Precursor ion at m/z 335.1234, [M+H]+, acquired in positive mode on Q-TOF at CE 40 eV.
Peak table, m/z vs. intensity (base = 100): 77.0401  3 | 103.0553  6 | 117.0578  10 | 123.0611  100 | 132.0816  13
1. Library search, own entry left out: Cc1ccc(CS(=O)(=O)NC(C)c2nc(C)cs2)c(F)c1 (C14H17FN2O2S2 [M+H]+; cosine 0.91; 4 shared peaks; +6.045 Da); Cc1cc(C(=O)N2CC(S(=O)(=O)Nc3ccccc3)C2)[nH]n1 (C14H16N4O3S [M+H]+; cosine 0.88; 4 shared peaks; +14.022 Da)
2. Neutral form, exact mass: 334.1151
3. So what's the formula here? C17H19FN2O2S
4. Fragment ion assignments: 123.0611 C8H8F+; 117.0578 C8H7N+
5. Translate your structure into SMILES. Cc1ccc(CS(=O)(=O)NCC2(c3ccccn3)CC2)c(F)c1
